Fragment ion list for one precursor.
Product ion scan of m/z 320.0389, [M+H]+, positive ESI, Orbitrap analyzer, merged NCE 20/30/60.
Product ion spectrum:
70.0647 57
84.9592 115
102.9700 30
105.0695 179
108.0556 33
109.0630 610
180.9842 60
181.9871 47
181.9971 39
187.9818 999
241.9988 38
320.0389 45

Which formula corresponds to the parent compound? C14H14BrN3O
Enter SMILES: Cc1ccccc1CC(=O)N1CCn2ncc(Br)c21
